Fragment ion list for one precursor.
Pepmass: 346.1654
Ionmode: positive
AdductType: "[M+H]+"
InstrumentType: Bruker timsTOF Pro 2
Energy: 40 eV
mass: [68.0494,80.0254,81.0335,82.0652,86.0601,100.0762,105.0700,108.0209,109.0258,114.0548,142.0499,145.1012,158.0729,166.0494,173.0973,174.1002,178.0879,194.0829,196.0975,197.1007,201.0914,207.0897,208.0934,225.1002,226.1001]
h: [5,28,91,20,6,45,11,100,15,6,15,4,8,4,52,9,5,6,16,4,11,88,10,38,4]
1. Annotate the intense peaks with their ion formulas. 225.1002 C11H15NO4+; 207.0897 C11H13NO3+; 173.0973 C12H13O+; 108.0209 C6H4O2+; 100.0762 C5H10NO+; 82.0652 C5H8N+; 81.0335 C5H5O+; 80.0254 C5H4O+
2. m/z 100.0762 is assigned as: C5H10NO+
3. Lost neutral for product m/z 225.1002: C8H9O
4. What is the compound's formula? C19H23NO5
5. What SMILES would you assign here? Cc1ccc(OCc2ccc(C(=O)N3CC(O)CC3CO)o2)c(C)c1
